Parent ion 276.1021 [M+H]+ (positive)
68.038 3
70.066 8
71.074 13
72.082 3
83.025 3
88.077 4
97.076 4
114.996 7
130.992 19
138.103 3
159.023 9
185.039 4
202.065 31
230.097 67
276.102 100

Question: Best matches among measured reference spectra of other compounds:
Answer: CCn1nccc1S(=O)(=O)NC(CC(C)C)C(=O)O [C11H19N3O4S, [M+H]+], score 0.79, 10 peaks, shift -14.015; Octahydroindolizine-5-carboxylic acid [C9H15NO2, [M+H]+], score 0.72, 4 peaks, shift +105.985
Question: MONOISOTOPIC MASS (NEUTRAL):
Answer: 275.0940
Question: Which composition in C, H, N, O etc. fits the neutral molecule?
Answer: C10H17N3O4S
Question: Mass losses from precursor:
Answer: CH2O2 (formic acid (or H2O + CO)) to 230.097
Question: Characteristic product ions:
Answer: 72.082 = valine immonium
Question: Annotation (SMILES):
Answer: CC(C)C(NS(=O)(=O)c1ccnn1CC)C(=O)O
Question: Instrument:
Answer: Bruker timsTOF Pro 2
Question: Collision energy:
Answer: stepped 20/40/60 eV
Question: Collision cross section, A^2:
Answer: 158.9
